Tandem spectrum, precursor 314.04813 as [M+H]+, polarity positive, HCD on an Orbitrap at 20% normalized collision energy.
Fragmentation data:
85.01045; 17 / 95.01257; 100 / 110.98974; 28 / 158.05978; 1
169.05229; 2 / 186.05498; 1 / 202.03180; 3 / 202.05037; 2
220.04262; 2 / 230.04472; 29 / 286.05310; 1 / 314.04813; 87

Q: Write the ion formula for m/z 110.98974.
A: C5H3OS+
Q: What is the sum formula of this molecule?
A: C16H11NO4S
Q: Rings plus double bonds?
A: 12
Q: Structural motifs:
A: ester, amide, benzene ring, furan, thiophene
Q: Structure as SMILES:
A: O=C(Oc1cccc(NC(=O)c2cccs2)c1)c1ccco1
